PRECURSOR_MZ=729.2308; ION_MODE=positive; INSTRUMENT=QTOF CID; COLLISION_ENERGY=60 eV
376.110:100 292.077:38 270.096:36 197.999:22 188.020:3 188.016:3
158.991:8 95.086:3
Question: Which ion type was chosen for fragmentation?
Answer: [2M+Na]+
Question: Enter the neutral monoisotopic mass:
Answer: 353.1209
Question: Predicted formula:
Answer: C16H20FN3O3S
Question: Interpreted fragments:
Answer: 270.096 C13H17FNO2S+
Question: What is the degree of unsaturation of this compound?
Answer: 8
Question: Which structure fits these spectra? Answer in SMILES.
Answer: Cc1nc(C2(NS(=O)(=O)c3ccccc3F)CCCCCC2)no1
